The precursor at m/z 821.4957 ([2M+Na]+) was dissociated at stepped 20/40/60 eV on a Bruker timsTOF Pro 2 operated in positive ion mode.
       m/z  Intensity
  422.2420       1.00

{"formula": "C23H33N3O3"}
